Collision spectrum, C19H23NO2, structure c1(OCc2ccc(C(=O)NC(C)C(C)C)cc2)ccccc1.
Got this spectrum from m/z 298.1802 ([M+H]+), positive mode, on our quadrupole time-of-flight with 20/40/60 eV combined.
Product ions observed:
30-100%: [90.047 [C7H6+], 106.066 [C7H8N+], 118.042 [C8H6O+], 134.061 [C8H8NO+], 135.068 [C8H9NO+], 228.103 [C14H14NO2+], 298.181 [C19H24NO2+]]
5-30%: [77.039 [C6H5+], 89.039 [C7H5+], 91.054 [C7H7+], 92.062 [C7H8+], 204.139 [C13H18NO+], 205.147 [C13H19NO+]]
0-5%: [79.054 [C6H7+], 107.050 [C7H7O+], 211.076 [C14H11O2+]]
CCS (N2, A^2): 182.8
